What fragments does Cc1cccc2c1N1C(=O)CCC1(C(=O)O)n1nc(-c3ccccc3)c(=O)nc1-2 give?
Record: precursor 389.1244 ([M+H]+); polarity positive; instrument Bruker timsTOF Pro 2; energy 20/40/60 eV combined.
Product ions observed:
**tall, over 30%** 171.092, 317.140 [C19H17N4O+], 345.135 [C20H17N4O2+], 389.125 [C21H17N4O4+]
**medium, 5 to 30%** 77.039 [C6H5+], 104.050 [C7H6N+], 119.061, 144.080 [C10H10N+], 155.062, 156.069, 169.077, 186.103, 199.086, 214.097 [C12H12N3O+], 273.114 [C17H13N4+], 274.118, 287.117, 289.145 [C18H17N4+], 301.109 [C18H13N4O+]
